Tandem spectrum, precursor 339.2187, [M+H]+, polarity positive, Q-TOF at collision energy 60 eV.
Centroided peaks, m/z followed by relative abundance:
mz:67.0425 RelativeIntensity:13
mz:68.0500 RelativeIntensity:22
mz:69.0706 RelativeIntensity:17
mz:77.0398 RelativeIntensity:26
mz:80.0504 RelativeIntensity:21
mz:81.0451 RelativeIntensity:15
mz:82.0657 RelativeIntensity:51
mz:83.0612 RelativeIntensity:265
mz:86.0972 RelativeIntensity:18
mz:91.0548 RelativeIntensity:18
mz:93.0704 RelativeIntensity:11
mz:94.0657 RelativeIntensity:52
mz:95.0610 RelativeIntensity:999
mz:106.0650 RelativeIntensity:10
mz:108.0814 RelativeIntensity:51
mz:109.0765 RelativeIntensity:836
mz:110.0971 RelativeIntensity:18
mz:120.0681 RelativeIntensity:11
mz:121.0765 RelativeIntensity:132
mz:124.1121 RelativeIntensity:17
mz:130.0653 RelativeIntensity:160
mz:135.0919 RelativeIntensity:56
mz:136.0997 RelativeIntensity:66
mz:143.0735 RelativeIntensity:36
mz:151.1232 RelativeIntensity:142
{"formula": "C20H26N4O", "smiles": "Cn1cc(C(NC(=O)CCc2c[nH]c3ccccc23)C(C)(C)C)cn1"}
